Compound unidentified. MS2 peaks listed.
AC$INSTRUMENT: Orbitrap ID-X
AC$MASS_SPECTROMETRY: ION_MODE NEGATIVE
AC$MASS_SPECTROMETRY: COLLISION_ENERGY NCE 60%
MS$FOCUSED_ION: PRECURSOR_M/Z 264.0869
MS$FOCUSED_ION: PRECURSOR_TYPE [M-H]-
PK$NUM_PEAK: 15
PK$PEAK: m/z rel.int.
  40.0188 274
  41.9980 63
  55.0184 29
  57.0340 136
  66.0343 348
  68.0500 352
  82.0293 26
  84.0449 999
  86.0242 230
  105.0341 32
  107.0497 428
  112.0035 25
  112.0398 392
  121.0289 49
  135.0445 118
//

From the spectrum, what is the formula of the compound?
C13H15NO5
Does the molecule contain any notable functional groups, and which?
carboxylic acid; carbamate; benzene ring; morpholine
Deduced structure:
O=C(O)C1COCCN1C(=O)OCc1ccccc1
